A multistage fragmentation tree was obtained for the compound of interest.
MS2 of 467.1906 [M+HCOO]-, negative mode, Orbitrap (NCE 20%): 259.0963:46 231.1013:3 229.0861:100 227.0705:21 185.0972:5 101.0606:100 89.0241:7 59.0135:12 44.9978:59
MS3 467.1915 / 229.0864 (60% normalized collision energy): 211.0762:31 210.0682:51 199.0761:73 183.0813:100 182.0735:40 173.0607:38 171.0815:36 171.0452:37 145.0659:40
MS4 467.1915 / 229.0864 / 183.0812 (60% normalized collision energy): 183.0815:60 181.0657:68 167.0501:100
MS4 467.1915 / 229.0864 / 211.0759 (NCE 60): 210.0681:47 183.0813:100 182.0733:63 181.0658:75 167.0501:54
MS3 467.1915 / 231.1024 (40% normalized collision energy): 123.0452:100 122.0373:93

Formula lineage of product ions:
C23H31O10-, minus C9H18O7 gives C14H13O3-, minus CH2O2 gives C13H11O-
C23H31O10-, minus C9H18O7 gives C14H13O3-, minus H2O gives C14H11O2-
C23H31O10-, minus C9H16O7 gives C14H15O3-
formula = C22H30O8
class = Lipids and lipid-like molecules > Prenol lipids > Terpene lactones
np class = Terpenoids; Sesquiterpenoids
smiles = CC(=O)OC1C(CO)=CCCC(CO)=CC2OC(=O)C(=C)C2C1OC(=O)C(C)CC
reported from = Acanthospermum hispidum
